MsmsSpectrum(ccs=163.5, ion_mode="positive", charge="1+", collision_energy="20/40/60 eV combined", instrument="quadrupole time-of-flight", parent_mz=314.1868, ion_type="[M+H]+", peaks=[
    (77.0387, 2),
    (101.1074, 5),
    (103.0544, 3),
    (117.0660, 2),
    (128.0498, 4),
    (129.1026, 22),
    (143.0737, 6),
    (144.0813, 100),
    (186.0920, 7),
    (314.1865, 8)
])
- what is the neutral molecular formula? C18H23N3O2
- Which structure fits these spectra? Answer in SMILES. CN1CCCN(C(=O)CCc2cn(C)c3ccccc23)CC1=O
